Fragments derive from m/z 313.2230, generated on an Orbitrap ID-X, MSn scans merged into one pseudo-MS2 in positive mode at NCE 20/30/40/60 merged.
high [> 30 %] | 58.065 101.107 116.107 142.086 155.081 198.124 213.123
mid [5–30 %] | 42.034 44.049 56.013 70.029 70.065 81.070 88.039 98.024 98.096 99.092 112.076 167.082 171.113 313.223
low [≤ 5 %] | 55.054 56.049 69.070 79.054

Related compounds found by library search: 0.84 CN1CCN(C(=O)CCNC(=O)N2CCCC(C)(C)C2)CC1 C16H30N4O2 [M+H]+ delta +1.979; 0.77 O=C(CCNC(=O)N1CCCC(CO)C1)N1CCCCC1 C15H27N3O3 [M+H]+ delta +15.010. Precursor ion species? [M+H]+. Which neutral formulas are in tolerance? C13H30F2N4S (-0.6 ppm), C15H28N4O3 (-1.3 ppm), C10H29ClN8O (+1.4 ppm), C9H29N8O2P (+2.0 ppm); 6 CHNOPSFCl formulas within 5 ppm. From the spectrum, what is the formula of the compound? C15H28N4O3. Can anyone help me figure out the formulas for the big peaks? 213.123 C10H17N2O3+; 198.124 C9H16N3O2+; 155.081 C7H11N2O2+; 142.086 C7H12NO2+; 116.107 C6H14NO+; 101.107 C5H13N2+; 70.029 C3H4NO+; 58.065 C3H8N+. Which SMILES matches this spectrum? CN1CCN(C(=O)CCNC(=O)N2CCCC(CO)C2)CC1.
